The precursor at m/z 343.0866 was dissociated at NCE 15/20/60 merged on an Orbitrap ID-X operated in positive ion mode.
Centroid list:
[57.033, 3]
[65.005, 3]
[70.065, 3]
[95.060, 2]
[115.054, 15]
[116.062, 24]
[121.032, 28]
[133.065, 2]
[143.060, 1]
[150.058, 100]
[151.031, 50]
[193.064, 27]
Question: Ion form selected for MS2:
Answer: [M+H]+
Question: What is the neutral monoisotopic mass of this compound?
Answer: 342.0805
Question: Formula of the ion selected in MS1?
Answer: C15H20ClN2O3S+
Question: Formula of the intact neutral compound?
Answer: C15H19ClN2O3S
Question: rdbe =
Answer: 7
Question: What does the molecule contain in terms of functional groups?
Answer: urea; benzene ring; aryl chloride
Question: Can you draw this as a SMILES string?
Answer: O=C(NC1CCc2c(Cl)cccc21)N1CCCS(=O)(=O)CC1
